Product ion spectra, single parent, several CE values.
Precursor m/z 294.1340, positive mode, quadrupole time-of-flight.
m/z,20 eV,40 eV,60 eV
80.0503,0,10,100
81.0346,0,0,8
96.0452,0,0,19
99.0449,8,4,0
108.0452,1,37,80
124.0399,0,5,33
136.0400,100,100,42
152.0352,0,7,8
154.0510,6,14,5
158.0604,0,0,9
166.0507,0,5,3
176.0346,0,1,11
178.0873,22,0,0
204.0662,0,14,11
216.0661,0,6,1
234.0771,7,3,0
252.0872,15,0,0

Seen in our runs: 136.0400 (C7H6NO2+) tops the low-energy scan, 80.0503 (C5H6N+) tops the high-energy scan.
adduct	[M+H]+
formula	C15H19NO5
smiles	C1(C(=O)Nc2cc(C(=O)O)ccc2OC(C)C)CCOC1
